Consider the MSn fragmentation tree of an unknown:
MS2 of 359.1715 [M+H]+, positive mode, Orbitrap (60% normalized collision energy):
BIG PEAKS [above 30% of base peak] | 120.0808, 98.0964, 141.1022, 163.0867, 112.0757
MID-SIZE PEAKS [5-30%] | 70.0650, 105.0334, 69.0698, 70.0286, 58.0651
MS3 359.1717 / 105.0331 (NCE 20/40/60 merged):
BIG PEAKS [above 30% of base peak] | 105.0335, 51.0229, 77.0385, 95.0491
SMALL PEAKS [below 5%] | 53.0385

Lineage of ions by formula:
C18H23N4O4+, minus C11H18N4O3 gives C7H5O+
Question: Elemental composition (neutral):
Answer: C18H22N4O4
Question: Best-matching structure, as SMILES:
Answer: CCC1(CC)NC(=O)N(CC(=O)Nc2ccc3c(c2)C(=O)NCC3)C1=O
